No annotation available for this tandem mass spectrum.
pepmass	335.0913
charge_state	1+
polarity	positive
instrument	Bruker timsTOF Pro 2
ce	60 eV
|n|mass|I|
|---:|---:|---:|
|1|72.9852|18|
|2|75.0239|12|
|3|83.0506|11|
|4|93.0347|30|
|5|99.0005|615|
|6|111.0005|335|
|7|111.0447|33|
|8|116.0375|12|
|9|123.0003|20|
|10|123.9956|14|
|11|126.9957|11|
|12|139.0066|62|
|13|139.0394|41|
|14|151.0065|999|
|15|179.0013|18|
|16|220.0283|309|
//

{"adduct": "[M+H]+", "neutral_mass": "334.0833", "precursor_ion": "C15H16ClN4O3+", "fragments": "220.0283 C10H7ClN3O+; 111.0447 C6H7O2+; 111.0005 C6H4Cl+", "formula": "C15H15ClN4O3", "rdbe": "10", "groups": "carboxylic acid, amide, benzene ring, pyrrolidine, aryl chloride", "smiles": "Cc1nc(C(=O)N2CCCC2C(=O)O)nn1-c1ccc(Cl)cc1"}
